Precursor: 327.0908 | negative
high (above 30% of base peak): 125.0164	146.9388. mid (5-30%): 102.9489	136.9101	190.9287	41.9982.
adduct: [M-H]-
neutral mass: 328.0979
candidate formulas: C18H17ClN2O2 (+0.7 ppm), C8H15ClF2N8O2 (+1.9 ppm), C15H18ClFN2O3 (-2.8 ppm); 34 CHNOPSFCl formulas within 5 ppm
formula: C18H17ClN2O2
fragments: 125.0164 C7H6Cl-, 41.9982 CNO-
diagnostic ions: 41.9982 = cyanate
rdbe: 11
groups: amide; lactam; benzene ring; aryl chloride
smiles: O=C(Cc1ccc(Cl)cc1)NC1CC(=O)N(c2ccccc2)C1
instrument: Orbitrap ID-X
collision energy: NCE 30%
